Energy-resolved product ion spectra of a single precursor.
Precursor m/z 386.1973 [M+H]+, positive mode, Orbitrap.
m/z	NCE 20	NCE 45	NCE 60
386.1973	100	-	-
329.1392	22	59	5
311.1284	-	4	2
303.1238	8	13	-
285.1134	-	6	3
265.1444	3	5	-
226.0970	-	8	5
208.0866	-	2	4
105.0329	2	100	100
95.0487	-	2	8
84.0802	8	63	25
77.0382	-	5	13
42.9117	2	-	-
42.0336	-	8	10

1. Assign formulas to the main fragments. 329.1392 C20H17N4O+, 303.1238 C18H15N4O+, 84.0802 C5H10N+, 77.0382 C6H5+, 42.0336 C2H4N+
2. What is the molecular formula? C23H23N5O
3. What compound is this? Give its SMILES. Cc1ccc2nc(N3CCN(C)CC3)c(-c3noc(-c4ccccc4)n3)cc2c1
4. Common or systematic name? 6-methyl-2-(4-methylpiperazin-1-yl)-3-(5-phenyl-1,2,4-oxadiazol-3-yl)quinoline
